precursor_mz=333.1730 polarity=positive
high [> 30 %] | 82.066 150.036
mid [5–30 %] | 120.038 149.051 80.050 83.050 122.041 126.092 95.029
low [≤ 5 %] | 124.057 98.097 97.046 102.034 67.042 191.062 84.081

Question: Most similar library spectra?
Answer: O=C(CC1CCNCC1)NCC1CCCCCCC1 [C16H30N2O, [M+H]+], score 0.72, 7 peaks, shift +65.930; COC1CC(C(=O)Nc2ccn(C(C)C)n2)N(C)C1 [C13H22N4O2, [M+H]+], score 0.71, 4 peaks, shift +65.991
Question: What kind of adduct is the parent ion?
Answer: [M+H]+
Question: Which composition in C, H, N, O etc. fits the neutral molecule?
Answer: C17H21FN4O2
Question: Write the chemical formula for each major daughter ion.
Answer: 150.036 C8H5FNO+; 149.051 C8H6FN2+; 82.066 C5H8N+
Question: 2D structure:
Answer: C1CNCCC1CC(=O)NC(c1noc(C)n1)c1ccccc1F
Question: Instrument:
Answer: Bruker timsTOF Pro 2
Question: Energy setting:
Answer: 60 eV
Question: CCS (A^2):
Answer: 181.6
